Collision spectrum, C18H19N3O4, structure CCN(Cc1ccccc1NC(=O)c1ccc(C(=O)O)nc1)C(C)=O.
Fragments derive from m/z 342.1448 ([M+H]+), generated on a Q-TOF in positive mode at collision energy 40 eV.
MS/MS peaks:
211.087:999[C13H11N2O+] 132.045:919[C8H6NO+] 106.029:438[C6H4NO+] 133.077:414[C8H9N2+] 209.072:280[C13H9N2O+] 166.066:226 183.092:174[C12H11N2+] 184.076:138
